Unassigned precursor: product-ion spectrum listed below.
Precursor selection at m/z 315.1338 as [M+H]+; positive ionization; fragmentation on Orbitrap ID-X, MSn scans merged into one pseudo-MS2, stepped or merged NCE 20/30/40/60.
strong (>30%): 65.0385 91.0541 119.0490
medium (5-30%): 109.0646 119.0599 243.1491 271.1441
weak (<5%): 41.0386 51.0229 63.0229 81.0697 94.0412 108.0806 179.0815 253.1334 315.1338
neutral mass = 314.1267
precursor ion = C17H19N2O4+
fragments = 271.1441 C16H19N2O2+; 119.0599 C7H7N2+; 119.0490 C8H7O+; 91.0541 C7H7+; 65.0385 C5H5+
neutral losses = CO2 (carbon dioxide) to 271.1441
formula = C17H18N2O4
rdbe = 10
groups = carboxylic acid; amide; benzene ring; piperidine
smiles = Cc1ccc(C(=O)N2CCC(c3ocnc3C(=O)O)CC2)cc1
